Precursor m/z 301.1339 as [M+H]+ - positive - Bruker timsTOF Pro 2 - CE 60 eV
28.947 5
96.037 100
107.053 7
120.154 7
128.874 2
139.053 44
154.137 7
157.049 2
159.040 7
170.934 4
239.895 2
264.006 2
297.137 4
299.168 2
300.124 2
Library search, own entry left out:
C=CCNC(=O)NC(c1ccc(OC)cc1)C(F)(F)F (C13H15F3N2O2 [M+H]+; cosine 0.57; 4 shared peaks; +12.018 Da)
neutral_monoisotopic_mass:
300.1274
Possible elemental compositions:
C14H21ClF4 (-0.6 ppm), C7H15F3N8O2 (-1.3 ppm), C13H26Cl2O3 (+2.4 ppm), C17H17FN2O2 (-2.6 ppm), C11H25ClN2O3S (-2.7 ppm); 37 CHNOPSFCl formulas within 10 ppm
Deduce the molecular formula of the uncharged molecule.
C17H17FN2O2
What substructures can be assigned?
lactam; methoxy; aniline nitrogen; benzene ring; aryl fluoride
Give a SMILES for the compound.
COc1ccc(CN2CCNC(=O)c3ccccc32)cc1F
